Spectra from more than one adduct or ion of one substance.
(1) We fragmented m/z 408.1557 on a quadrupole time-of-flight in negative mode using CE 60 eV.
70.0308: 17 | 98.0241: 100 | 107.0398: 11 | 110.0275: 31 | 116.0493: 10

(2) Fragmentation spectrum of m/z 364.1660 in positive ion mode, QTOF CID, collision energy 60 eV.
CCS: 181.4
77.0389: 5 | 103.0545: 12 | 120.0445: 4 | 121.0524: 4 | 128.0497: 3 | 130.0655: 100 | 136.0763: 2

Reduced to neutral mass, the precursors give 363.1575 from 408.1557 as [M+HCOO]-; 363.1587 from 364.1660 as [M+H]+.
FORMULA	C21H21N3O3
FRAGMENTS	from the [M+HCOO]- precursor, 116.0493 C8H6N-, 98.0241 C4H4NO2-, 70.0308 C3H4NO-
SMILES	COc1ccccc1N1CC(C(=O)NCc2cc3ccccc3[nH]2)CC1=O
